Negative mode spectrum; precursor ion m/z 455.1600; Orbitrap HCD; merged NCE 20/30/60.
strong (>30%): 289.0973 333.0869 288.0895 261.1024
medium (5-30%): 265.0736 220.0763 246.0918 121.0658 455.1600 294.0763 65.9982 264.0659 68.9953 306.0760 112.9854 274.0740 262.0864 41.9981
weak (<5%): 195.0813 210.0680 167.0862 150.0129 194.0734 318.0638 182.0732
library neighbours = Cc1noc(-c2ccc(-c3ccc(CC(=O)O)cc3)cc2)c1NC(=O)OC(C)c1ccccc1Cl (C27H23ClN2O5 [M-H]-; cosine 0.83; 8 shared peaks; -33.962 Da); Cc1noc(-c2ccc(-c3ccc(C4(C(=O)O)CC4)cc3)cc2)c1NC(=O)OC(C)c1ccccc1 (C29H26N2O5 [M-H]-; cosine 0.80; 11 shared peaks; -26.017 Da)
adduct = [M-H]-
neutral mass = 456.1685
candidate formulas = C18H29ClF3N4O2P (+0.9 ppm), C27H24N2O5 (-2.7 ppm), C20H30ClN4O4P (-4.5 ppm); 131 CHNOPSFCl formulas within 5 ppm
formula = C27H24N2O5
fragments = 333.0869 C19H13N2O4-, 289.0973 C18H13N2O2-, 261.1024 C17H13N2O-
rdbe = 17
smiles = Cc1noc(-c2ccc(-c3ccc(CC(=O)O)cc3)cc2)c1NC(=O)OC(C)c1ccccc1
